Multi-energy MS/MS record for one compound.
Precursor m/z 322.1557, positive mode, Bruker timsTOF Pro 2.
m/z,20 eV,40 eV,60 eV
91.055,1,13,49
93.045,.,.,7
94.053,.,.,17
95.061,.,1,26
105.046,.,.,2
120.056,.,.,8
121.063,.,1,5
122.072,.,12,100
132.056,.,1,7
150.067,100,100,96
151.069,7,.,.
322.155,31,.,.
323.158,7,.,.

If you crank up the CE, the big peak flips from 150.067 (C7H8N3O+) to 122.072 (C6H8N3+).
ADDUCT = [M+H]+
FRAGMENTS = 150.067 C7H8N3O+; 122.072 C6H8N3+; 95.061 C5H7N2+; 94.053 C5H6N2+; 91.055 C7H7+
FORMULA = C19H19N3O2
SMILES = O=C1CN(C(=O)CC2CC2Cc2ccccc2)c2ccncc2N1
